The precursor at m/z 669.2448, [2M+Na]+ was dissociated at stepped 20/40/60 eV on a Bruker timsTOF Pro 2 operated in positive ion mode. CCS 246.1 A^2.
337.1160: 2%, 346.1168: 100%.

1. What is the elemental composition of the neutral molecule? C18H17N3O3
